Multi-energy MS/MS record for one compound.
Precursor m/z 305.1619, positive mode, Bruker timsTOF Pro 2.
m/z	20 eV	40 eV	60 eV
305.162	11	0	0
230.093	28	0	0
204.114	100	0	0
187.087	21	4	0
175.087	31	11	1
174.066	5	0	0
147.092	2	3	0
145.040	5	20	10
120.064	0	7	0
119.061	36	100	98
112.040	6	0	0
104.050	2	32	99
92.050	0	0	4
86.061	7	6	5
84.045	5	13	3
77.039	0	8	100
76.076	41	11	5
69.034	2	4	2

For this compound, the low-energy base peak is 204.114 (C11H14N3O+) and the high-energy base peak is 77.039 (C6H5+).
Adduct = [M+H]+
Fragments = 230.093 C12H12N3O2+; 204.114 C11H14N3O+; 187.087 C11H11N2O+; 175.087 C10H11N2O+; 145.040 C8H5N2O+; 119.061 C7H7N2+; 84.045 C4H6NO+; 77.039 C6H5+
Formula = C15H20N4O3
Smiles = CC(O)CNC(=O)NCC(C)c1nc(-c2ccccc2)no1
